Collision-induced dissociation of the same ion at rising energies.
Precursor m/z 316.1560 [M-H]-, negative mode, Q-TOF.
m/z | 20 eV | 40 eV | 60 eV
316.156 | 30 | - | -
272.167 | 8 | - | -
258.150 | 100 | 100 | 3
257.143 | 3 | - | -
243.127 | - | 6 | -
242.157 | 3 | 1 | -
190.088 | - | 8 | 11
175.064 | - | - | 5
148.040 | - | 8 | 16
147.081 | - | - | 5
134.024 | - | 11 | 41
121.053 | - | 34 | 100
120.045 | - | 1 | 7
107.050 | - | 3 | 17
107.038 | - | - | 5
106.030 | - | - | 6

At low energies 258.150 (C16H20NO2-) dominates the spectrum; 121.053 (C7H7NO-) does so at high energies.
Question: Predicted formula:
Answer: C18H23NO4
Question: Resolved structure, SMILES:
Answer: CC1=CCC(C)(C(=O)Nc2ccc(OCC(=O)O)cc2C)CC1
